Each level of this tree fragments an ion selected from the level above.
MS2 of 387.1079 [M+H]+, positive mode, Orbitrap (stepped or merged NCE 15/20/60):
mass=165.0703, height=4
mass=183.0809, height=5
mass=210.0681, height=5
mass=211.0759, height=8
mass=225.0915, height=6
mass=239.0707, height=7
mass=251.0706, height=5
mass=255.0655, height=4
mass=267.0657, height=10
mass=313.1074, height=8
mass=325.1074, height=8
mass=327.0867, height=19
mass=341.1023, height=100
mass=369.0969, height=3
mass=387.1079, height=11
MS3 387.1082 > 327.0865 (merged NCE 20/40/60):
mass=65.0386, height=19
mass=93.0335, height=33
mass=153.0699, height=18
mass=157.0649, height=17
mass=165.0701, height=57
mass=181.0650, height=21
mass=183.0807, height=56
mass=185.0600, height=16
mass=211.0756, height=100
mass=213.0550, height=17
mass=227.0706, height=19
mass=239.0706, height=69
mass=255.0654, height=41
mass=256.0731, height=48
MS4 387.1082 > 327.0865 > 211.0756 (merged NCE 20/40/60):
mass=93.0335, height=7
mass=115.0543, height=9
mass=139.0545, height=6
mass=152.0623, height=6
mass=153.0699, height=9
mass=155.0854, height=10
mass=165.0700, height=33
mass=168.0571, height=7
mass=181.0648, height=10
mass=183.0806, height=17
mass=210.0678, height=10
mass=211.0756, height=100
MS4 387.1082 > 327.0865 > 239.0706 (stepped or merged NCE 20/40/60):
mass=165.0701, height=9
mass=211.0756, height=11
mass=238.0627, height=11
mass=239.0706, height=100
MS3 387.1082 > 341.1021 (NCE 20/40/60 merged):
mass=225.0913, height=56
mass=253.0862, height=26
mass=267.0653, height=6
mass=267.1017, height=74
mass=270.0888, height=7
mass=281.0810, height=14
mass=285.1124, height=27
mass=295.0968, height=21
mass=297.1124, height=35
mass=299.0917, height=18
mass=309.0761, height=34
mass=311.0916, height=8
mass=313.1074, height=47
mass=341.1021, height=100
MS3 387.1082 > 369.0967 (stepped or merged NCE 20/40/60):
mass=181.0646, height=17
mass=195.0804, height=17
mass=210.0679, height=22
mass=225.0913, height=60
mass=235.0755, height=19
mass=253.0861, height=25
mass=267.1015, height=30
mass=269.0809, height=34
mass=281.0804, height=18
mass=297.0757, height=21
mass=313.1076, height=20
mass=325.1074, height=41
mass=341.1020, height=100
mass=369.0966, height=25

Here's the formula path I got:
C20H19O8+ -(C2H4O2)-> C18H15O6+ -(C4H4O4)-> C14H11O2+
C20H19O8+ -(C2H4O2)-> C18H15O6+ -(C3H4O3)-> C15H11O3+
C20H19O8+ -(CH2O2)-> C19H17O6+
C20H19O8+ -(H2O)-> C20H17O7+
1. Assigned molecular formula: C20H18O8
2. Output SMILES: COc1c(C2=CC(=O)CC(OC)C(=O)O2)cc(O)c(-c2ccc(O)cc2)c1O
